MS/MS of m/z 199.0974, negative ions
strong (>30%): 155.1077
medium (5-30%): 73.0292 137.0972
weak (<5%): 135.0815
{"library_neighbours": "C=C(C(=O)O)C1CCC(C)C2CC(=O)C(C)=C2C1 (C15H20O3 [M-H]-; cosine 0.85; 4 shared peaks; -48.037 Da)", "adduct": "[M-H]-", "neutral_mass": "200.1049", "formula": "C10H16O4", "precursor_ion": "C10H15O4-", "class": "Lipids and lipid-like molecules > Fatty Acyls > Fatty acids and conjugates", "smiles": "CC(CC=CCC(C)C(=O)O)C(=O)O", "name": "(E)-2,7-dimethyloct-4-enedioic acid", "instrument": "Orbitrap ID-X", "collision_energy": "NCE 30"}
